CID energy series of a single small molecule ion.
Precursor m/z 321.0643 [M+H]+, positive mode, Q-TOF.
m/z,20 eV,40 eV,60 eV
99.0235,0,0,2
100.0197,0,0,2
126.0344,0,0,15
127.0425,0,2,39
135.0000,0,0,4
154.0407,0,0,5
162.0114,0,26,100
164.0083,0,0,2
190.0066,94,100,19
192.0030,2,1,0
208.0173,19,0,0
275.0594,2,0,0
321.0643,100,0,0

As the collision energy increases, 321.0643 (C15H14ClN2O4+) gives way to 162.0114 (C9H5ClN+) as the dominant ion.
Fragments	190.0066 C10H5ClNO+; 162.0114 C9H5ClN+; 127.0425 C9H5N+; 126.0344 C9H4N+
Formula	C15H13ClN2O4
Smiles	O=C(O)C1CN(C(=O)c2cc(Cl)cc3cccnc23)CCO1
